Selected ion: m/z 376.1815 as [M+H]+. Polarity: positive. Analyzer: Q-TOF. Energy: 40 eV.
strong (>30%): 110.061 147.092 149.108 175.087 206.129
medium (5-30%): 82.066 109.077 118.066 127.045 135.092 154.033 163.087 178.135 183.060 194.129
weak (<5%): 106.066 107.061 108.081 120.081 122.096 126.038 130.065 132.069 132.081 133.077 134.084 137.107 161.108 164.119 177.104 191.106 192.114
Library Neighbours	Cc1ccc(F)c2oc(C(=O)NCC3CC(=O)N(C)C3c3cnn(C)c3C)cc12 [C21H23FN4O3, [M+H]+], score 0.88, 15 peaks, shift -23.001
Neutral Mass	375.1729
Formula	C18H25N5O2S
Fragments	206.129 C11H16N3O+; 175.087 C10H11N2O+; 110.061 C6H8NO+
Smiles	Cc1nc(C)c(CC(=O)NCC2CC(=O)N(C)C2c2cnn(C)c2C)s1
